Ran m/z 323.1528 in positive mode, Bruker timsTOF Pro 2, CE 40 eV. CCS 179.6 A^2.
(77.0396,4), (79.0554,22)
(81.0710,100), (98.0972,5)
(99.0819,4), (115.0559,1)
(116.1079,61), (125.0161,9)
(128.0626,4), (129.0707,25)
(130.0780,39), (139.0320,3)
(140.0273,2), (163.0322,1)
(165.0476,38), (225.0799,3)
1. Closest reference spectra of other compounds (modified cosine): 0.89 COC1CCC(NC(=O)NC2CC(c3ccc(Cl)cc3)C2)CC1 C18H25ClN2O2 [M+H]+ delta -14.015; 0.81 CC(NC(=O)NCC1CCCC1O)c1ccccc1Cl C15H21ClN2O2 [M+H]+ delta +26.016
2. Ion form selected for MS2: [M+H]+
3. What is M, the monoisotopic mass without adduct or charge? 322.1448
4. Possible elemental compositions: C17H23ClN2O2 (+2.2 ppm), C15H28ClO3P (-2.9 ppm), C14H24ClF5 (-9.8 ppm); 39 CHNOPSFCl formulas within 10 ppm
5. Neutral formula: C17H23ClN2O2
6. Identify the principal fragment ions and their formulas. 165.0476 C10H10Cl+, 130.0780 C10H10+, 129.0707 C10H9+, 125.0161 C7H6Cl+, 116.1079 C6H14NO+, 98.0972 C6H12N+, 81.0710 C6H9+, 79.0554 C6H7+
7. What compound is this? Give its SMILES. O=C(NC1CCC(CO)C1)NC1CC(c2cccc(Cl)c2)C1
